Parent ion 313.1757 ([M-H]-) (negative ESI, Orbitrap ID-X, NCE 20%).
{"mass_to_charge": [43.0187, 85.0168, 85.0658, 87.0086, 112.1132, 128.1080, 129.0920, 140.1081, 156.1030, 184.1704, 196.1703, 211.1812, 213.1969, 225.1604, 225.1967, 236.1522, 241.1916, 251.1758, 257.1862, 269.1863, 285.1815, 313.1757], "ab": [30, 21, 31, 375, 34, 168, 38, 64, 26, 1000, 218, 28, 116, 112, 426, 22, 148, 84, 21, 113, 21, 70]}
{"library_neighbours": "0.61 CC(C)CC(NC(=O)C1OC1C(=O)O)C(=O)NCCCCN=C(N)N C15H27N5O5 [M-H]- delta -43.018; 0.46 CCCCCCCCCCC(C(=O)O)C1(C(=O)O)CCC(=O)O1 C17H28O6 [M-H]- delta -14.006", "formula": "C15H26N2O5", "fragments": "241.1916 C13H25N2O2-; 225.1967 C13H25N2O-; 184.1704 C11H22NO-; 128.1080 C7H14NO-; 87.0086 C3H3O3-", "class": "Amino acids, peptides, and analogues", "smiles": "CC(C)CCNC(=O)C(CC(C)C)NC(=O)C1OC1C(=O)O", "name": "e-64c"}
